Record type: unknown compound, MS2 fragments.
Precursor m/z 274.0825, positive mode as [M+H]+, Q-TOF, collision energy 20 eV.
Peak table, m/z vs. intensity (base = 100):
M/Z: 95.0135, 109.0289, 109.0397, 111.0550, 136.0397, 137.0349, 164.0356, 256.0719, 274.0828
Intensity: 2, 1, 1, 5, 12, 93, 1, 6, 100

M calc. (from [M+H]+): 274.0825 - 1.0073 = 273.0752 Da
Searched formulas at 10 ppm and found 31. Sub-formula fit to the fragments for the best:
C13H11N3O4 +1.0 ppm, 95%
C10H12FN3O5 -3.2 ppm, 91%
C8H12ClN7O2 +4.1 ppm, 96%
C8H20ClN3OS2 +5.8 ppm, 94%
C11H10F3N3O2 +9.9 ppm, 90%
Tie-break: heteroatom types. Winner C13H11N3O4 (+1.0 ppm, RDBE 10); runner-up C8H12ClN7O2 needs more element kinds.
Which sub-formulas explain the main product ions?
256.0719 C13H10N3O3+, loss of water (H2O)
137.0349 C6H5N2O2+, loss of C7H7NO2
136.0397 C7H6NO2+, loss of C6H6N2O2
111.0550 C5H7N2O+, loss of C8H5NO3
Bond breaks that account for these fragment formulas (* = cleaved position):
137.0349 *C(=O)c1ccc(=O)n(C)n1
136.0397 *Nc1ccc2c(c1)OCO2
111.0550 *c1ccc(=O)n(C)n1
This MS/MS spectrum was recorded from Cn1nc(C(=O)Nc2ccc3c(c2)OCO3)ccc1=O, which has the formula C13H11N3O4.
